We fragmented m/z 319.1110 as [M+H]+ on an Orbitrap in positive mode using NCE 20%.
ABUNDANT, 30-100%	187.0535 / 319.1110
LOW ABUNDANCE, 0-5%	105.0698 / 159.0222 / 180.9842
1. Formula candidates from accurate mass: C16H18N2O3S (-0.3 ppm), C13H22ClF3OS (+1.7 ppm), C24H14O (-2.3 ppm), C9H12F6N6 (+3.0 ppm), C11H18F4N2O2S (+3.8 ppm); 33 CHNOPSFCl formulas within 5 ppm
2. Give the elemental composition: C16H18N2O3S
3. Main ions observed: 187.0535 C7H11N2O2S+; 159.0222 C5H7N2O2S+
4. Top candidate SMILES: CCOC(=O)c1sc(NC(=O)CCc2ccccc2)nc1C
5. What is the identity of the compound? ethyl 4-methyl-2-[(3-phenylpropanoyl)amino]-1,3-thiazole-5-carboxylate
